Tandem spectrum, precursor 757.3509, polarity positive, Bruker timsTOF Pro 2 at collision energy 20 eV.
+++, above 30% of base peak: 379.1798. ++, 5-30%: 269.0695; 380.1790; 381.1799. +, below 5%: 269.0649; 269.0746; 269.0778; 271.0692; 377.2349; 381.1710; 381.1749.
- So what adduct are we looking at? [2M+H]+
- Exact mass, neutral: 378.1726
- Assign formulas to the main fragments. 379.1798 C18H27N4O3S+, 269.0695 C10H13N4O3S+
- What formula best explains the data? C18H26N4O3S
- What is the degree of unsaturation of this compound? 8
- Structure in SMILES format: C(Oc1ccc(S(=O)(=O)NC2CCCCCCC2)cc1)c1ncnn1C
